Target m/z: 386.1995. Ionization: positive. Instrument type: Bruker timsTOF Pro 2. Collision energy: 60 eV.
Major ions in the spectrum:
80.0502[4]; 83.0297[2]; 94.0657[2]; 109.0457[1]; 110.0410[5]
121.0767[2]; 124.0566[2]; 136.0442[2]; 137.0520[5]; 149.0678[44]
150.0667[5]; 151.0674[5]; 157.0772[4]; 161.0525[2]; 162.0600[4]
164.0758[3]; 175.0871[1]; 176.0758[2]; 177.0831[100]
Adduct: [M+H]+
Neutral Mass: 385.1914
Precursor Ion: C20H25FN5O2+
Formula: C20H24FN5O2
Groups: amide, benzene ring, imidazole, pyrazole, aryl fluoride
Smiles: c1ccc(F)c2nc(CCNC(=O)c3c4c(nn3C)C(C)OC(C)C4)n(C)c12
